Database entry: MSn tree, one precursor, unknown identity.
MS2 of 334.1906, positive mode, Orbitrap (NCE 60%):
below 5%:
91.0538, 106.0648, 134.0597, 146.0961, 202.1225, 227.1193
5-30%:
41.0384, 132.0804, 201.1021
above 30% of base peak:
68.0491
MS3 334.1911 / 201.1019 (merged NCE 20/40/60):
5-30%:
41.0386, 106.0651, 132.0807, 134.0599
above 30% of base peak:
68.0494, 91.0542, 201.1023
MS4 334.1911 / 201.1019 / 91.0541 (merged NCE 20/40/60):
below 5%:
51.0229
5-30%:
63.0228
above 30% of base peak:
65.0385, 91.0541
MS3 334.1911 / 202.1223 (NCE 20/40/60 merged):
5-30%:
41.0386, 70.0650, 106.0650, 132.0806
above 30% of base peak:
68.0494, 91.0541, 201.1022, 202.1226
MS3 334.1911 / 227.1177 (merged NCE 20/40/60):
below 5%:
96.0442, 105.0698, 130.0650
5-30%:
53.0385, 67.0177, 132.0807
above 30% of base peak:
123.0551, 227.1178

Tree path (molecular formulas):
C21H24N3O+, minus C9H11N gives C12H13N2O+, minus C5H6N2O gives C7H7+
C21H24N3O+, minus C7H9N gives C14H15N2O+
Question: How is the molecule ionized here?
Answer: [M+H]+
Question: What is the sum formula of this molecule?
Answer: C21H23N3O
Question: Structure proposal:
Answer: Cc1ccccc1NC(=O)NCC#CCN1CCc2ccccc2C1
